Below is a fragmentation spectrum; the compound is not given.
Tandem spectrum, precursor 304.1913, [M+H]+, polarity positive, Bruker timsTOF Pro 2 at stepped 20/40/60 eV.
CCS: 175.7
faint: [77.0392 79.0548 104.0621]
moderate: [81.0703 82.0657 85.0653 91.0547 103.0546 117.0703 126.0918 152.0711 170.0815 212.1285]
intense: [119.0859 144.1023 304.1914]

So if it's [M+H]+, the molecule itself is 304.1913 - 1.0073 = 303.1840 Da.
Formula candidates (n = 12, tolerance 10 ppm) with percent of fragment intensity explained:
C11H25N7OS -0.3 ppm, 61%
C18H25NO3 +1.9 ppm, 98%
C12H26N5O2P +5.3 ppm, 86%
C11H22FN7O2 +7.0 ppm, 84%
Chosen: C18H25NO3. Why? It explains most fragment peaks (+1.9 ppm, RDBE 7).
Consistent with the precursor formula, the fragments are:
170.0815 C8H12NO3+, loss of C10H14
144.1023 C7H14NO2+, loss of C11H12O
126.0918 C7H12NO+, loss of C11H14O2
119.0859 C9H11+, loss of C9H15NO3
117.0703 C9H9+, loss of C9H17NO3
91.0547 C7H7+, loss of C11H19NO3; benzyl/tropylium
85.0653 C5H9O+, loss of C13H17NO2
82.0657 C5H8N+, loss of C13H18O3
81.0703 C6H9+, loss of C12H17NO3
Hence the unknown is Cc1ccccc1C(C)CC(=O)N1CCC(CC(=O)O)CC1, corresponding to C18H25NO3.
